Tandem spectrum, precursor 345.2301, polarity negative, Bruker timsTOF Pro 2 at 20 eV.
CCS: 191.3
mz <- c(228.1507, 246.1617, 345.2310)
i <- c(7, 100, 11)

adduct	[M-H]-
formula	C19H30N4O2
fragments	246.1617 C14H20N3O-, 228.1507 C14H18N3-
rdbe	7
groups	amide, imide, aniline nitrogen, urea, benzene ring
smiles	c1(NCC(=O)NC(=O)NCC(C)C)ccccc1N1CCCCCC1
